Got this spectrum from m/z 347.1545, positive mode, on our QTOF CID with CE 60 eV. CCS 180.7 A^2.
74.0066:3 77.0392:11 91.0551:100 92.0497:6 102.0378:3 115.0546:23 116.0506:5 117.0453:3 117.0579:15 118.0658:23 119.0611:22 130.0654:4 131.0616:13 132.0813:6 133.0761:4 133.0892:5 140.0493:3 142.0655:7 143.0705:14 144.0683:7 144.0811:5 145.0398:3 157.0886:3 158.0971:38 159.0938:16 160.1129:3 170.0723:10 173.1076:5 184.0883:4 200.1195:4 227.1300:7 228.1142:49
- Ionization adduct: [M+H]+
- Possible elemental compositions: C17H22N4O2S (+2.5 ppm), C9H21ClF2N8O2 (+8.1 ppm), C10H27N4O5PS (+9.4 ppm); 69 CHNOPSFCl formulas within 10 ppm
- Top-ranked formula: C17H22N4O2S
- Anyone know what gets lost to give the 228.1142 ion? C4H9NOS
- Diagnostic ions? 91.0551 = benzyl/tropylium, 77.0392 = phenyl
- What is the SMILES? Cc1nc(C(=O)N2CCS(=O)CC2)nn1-c1ccccc1C(C)C
